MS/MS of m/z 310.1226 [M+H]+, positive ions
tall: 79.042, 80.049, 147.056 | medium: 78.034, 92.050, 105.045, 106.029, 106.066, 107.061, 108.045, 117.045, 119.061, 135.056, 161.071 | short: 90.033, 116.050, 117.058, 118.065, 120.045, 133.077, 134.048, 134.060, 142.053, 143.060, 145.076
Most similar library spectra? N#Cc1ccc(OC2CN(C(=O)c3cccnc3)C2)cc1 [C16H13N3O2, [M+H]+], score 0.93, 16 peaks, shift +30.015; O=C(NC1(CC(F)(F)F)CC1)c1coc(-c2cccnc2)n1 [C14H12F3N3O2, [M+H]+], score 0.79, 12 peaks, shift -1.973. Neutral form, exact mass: 309.1147. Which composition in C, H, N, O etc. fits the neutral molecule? C14H19N3O3S. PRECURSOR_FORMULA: C14H20N3O3S+. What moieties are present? amide, sulfonamide, pyridine. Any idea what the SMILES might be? O=C(c1cccnc1)N1CC(S(=O)(=O)NC2CCCC2)C1. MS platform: Bruker timsTOF Pro 2. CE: 60 eV. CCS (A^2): 179.0.
